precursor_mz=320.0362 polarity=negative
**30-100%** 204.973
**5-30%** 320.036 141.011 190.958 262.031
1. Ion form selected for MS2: [M-H]-
2. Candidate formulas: C11H16NO6PS (-0.4 ppm), C12H16ClNO5S (-0.9 ppm), C12H10F3NO6 (-7.9 ppm); 80 CHNOPSFCl formulas within 10 ppm
3. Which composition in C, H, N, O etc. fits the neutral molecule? C12H16ClNO5S
4. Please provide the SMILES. CCCN(CC(=O)O)S(=O)(=O)c1ccc(Cl)cc1OC
5. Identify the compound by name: 2-(N-propyl-4-chloro-2-methoxybenzenesulfonamido)acetic acid
6. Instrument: Bruker timsTOF Pro 2
7. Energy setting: 20 eV
8. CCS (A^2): 167.4
